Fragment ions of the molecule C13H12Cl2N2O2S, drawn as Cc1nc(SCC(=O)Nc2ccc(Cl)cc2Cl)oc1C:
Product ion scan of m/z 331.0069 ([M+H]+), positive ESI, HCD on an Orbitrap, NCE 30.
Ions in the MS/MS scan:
55.0539 3
82.0647 21
128.0160 9
142.0316 61
160.0423 7
170.0266 100
331.0066 3
